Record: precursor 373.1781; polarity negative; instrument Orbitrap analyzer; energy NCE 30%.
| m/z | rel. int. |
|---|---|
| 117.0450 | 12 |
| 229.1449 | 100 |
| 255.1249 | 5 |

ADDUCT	[M-H]-
CANDIDATE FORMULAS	C21H22N6O (-0.4 ppm), C18H31O6P (-1.2 ppm), C16H32ClFO6 (-4.7 ppm); 39 CHNOPSFCl formulas within 5 ppm
FORMULA	C21H22N6O
PRECURSOR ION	C21H21N6O-
CLASS	N-phenylureas
GROUPS	tertiary amine; nitrile; urea; benzene ring; piperidine; imidazole
SMILES	CN1CCC(NC(=O)Nc2ccc(C#N)cc2)CC1c1nc2ccccc2[nH]1
NAME	Glasdegib
